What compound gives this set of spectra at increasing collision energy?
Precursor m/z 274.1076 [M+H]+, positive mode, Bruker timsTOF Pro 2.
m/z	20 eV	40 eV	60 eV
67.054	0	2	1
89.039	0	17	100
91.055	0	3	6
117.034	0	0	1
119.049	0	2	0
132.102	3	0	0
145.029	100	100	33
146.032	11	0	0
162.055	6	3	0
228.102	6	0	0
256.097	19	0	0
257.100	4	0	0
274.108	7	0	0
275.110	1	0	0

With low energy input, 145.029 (C9H5O2+) is the prominent product ion; with high energy input, 89.039 (C7H5+) is.
FRAGMENTS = 256.097 C15H14NO3+, 145.029 C9H5O2+, 89.039 C7H5+
FORMULA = C15H15NO4
SMILES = O=C(NC1CCC(C(=O)O)C1)c1cc2ccccc2o1
